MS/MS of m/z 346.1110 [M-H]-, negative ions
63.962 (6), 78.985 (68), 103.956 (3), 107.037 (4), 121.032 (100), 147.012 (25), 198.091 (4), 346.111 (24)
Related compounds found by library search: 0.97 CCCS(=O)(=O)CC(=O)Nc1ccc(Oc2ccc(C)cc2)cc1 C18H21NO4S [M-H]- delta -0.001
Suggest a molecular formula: C18H21NO4S
Fragment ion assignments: 198.091 C13H12NO-; 147.012 C5H7O3S-; 121.032 C4H9O2S-; 103.956 C2O3S-; 78.985 CH3O2S-; 63.962 O2S-
What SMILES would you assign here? Cc1cccc(Oc2ccc(NC(=O)CS(=O)(=O)C(C)C)cc2)c1
What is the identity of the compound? N-[4-(3-methylphenoxy)phenyl]-2-(propane-2-sulfonyl)acetamide
Instrument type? Bruker timsTOF Pro 2
Energy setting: 20/40/60 eV combined
CCS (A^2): 208.4
